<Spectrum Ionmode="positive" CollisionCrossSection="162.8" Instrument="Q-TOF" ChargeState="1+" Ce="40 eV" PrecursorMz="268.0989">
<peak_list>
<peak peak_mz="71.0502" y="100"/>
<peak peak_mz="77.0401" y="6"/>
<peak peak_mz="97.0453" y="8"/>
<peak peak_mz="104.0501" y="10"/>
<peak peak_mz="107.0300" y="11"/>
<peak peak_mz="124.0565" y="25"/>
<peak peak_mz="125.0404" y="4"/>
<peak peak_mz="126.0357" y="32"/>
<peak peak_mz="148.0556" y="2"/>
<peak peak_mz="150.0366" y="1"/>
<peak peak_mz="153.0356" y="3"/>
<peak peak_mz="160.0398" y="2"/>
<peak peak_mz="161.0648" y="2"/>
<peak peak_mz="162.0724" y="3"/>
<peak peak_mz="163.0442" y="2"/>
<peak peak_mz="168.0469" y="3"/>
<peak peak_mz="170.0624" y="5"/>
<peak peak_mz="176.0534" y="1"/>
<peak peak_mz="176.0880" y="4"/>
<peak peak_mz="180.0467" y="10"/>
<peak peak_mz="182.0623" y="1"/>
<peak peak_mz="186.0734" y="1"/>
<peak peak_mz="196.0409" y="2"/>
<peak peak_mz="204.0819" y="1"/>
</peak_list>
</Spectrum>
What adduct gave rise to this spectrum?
[M+H]+
Best-fit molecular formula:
C13H14FNO4
Substructures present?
carboxylic acid, amide, benzene ring, aryl fluoride
Elucidated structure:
OC(=O)Cc1ccc(NC(=O)C2CCCO2)cc1F
